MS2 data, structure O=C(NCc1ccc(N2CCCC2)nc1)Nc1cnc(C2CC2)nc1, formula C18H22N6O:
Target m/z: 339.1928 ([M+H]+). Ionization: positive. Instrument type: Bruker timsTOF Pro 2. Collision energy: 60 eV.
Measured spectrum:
mass/charge	106.066	107.061	119.061	133.040	133.077	136.088	161.108	162.067	176.119	178.134	202.098	204.114
I	349	152	150	161	508	192	695	1000	180	158	417	314
assignment	-	C6H7N2+	C7H7N2+	C7H5N2O+	C8H9N2+	C7H10N3+	C10H13N2+	C8H8N3O+	C10H14N3+	C10H16N3+	C11H12N3O+	C11H14N3O+
Collision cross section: 196.3
